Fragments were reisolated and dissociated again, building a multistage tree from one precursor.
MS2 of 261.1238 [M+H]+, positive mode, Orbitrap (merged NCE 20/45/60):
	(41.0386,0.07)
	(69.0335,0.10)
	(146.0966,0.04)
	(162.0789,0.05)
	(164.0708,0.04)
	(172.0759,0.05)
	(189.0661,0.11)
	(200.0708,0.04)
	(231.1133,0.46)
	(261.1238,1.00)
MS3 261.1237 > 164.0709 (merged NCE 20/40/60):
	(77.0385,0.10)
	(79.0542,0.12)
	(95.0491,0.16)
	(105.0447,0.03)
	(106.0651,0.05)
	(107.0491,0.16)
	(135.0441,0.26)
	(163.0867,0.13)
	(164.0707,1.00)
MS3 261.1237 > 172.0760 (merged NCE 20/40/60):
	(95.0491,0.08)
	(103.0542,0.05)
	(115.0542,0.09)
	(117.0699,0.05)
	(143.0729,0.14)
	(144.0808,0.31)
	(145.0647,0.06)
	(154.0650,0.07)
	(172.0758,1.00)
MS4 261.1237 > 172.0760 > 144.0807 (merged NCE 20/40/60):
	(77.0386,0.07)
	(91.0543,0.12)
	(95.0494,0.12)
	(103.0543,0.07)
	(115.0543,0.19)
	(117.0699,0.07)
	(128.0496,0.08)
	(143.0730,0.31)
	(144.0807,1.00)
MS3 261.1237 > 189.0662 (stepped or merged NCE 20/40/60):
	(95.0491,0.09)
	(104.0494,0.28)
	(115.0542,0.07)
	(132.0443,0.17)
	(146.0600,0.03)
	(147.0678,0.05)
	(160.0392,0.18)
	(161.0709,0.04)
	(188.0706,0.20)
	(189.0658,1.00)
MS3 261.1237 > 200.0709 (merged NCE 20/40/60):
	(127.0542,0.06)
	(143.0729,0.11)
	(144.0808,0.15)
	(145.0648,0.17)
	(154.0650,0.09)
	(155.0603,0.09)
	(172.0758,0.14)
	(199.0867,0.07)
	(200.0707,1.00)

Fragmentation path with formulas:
C14H17N2O3+ -(C3H7NO2)-> C11H10NO+ -(CO)-> C10H10N+
C14H17N2O3+ -(C4H8O)-> C10H9N2O2+
C14H17N2O3+ -(C2H7NO)-> C12H10NO2+
FORMULA	C14H16N2O3
SMILES	CN1Cc2c(NC(=O)C3(C)COC3)cccc2C1=O
